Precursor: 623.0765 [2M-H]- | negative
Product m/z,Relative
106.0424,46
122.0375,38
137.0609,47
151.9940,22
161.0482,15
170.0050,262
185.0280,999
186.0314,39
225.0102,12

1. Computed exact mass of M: 312.0416
2. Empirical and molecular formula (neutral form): C12H12N2O6S
3. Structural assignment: c1c(S(=O)(=O)Nc2cnoc2)ccc(OC)c1CC(=O)O
4. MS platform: Bruker timsTOF Pro 2
5. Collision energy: 60 eV
6. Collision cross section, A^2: 219.4
